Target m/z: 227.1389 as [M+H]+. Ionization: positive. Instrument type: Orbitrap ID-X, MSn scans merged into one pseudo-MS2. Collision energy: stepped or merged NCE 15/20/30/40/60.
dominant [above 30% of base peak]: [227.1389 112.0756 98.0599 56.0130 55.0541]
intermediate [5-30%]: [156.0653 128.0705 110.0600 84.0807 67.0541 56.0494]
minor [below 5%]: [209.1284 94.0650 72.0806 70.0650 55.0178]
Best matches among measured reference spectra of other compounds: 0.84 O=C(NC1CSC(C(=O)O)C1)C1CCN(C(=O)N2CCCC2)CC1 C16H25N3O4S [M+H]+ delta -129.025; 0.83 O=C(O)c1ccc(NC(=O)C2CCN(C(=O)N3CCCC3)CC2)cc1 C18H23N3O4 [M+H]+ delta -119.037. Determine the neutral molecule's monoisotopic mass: 226.1317. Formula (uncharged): C11H18N2O3. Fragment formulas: 156.0653 C7H10NO3+, 112.0756 C6H10NO+, 98.0599 C5H8NO+, 84.0807 C5H10N+, 67.0541 C5H7+, 56.0494 C3H6N+, 56.0130 C2H2NO+, 55.0541 C4H7+. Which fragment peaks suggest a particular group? 84.0807 = tetrahydropyridinium (piperidine type). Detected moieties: carboxylic acid, urea, piperidine, pyrrolidine. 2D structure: O=C(N1CCCC1)N1CCC(C(=O)O)CC1. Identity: 1-(pyrrolidine-1-carbonyl)piperidine-4-carboxylic acid.
